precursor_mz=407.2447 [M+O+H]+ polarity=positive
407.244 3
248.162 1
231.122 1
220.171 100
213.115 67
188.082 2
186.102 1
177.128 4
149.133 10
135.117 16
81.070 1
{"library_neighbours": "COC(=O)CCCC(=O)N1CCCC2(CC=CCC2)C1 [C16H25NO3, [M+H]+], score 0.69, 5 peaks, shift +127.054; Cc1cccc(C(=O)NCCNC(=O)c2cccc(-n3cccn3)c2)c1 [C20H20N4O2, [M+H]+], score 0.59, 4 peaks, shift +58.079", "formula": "C24H30N4O", "smiles": "O=C(CC1C2CC3CC(C2)CC1C3)N1CCn2c(Cc3ccccc3)nnc2C1", "instrument": "Bruker timsTOF Pro 2", "collision_energy": "40 eV", "ccs": "206.7"}
